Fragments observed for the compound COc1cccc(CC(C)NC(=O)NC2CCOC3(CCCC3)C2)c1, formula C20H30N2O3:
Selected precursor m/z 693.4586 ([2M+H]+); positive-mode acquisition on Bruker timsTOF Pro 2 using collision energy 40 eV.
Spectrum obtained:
347.233	40	C20H31N2O3+
265.156	3	C14H21N2O3+
209.129	100	C11H17N2O2+
192.101	6	C11H14NO2+
166.123	15	C10H16NO+
156.139	51	C9H18NO+
149.096	8	C10H13O+
139.112	11	C9H15O+
121.102	6	C9H13+
74.060	14	C3H8NO+
Collision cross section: 269.2
